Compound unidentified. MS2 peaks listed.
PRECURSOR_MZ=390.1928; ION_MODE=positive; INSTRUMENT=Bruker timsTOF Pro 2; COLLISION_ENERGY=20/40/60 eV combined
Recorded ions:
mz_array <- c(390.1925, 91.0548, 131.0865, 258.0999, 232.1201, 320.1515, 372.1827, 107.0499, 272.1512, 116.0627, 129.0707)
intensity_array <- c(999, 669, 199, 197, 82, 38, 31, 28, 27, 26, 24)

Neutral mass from [M+H]+: 390.1928 - 1.0073 = 389.1855 Da.
Formula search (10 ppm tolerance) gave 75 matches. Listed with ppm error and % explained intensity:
C22H23N5O2 +0.9 ppm, 100%
C22H31NOS2 +2.1 ppm, 100%
C20H28N3O3P -3.4 ppm, 100%
C21H27NO6 +4.3 ppm, 100%
Tied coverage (C22H23N5O2 / C21H27NO6). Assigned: C22H23N5O2 | +0.9 ppm | RDBE 14
Candidate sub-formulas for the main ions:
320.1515 C18H18N5O+, loss of C4H6O
258.0999 C12H12N5O2+, loss of C10H12
232.1201 C11H14N5O+, loss of C11H10O
131.0865 C10H11+, loss of C12H13N5O2
91.0548 C7H7+, loss of C15H17N5O2; benzyl/tropylium
Structural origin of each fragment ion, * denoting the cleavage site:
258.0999 *C(=O)Nc1ncn(CC(=O)NCc2ccccc2)n1
232.1201 *Nc1ncn(CC(=O)NCc2ccccc2)n1
131.0865 *C(c1ccccc1)C1CC1
91.0548 *Cc1ccccc1
Structure: O=C(Cn1cnc(NC(=O)C(c2ccccc2)C2CC2)n1)NCc1ccccc1 (C22H23N5O2).
